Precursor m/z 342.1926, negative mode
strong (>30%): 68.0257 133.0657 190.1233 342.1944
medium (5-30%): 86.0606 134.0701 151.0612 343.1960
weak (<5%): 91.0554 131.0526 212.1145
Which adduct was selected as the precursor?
[M-H]-
What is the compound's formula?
C18H25N5O2
Major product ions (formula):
190.1233 C12H16NO-, 133.0657 C9H9O-, 68.0257 C2H2N3-
Structure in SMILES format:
c1ncn(CC(C)NC(=O)N2CCOC(CCc3ccccc3)C2)n1
Which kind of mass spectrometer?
Bruker timsTOF Pro 2
CE:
20 eV
CCS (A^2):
189.3
